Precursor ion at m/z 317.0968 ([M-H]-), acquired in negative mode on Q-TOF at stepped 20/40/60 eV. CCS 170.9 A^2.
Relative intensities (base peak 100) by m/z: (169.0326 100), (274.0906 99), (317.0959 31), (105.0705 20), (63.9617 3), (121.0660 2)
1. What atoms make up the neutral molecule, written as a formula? C16H18N2O3S
2. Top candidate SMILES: Cc1ccc(S(=O)(=O)NC(C(N)=O)c2ccccc2)c(C)c1
3. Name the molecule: 2-(2,4-dimethylbenzenesulfonamido)-2-phenylacetamide
